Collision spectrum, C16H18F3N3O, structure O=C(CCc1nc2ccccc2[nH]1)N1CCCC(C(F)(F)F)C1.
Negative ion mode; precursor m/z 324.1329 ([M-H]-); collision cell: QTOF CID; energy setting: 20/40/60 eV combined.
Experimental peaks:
m_z: [117.046, 130.054, 141.046, 143.062, 171.057, 188.083, 304.127, 324.134]
int: [0.11, 0.04, 0.03, 0.96, 0.96, 0.05, 0.33, 1.00]
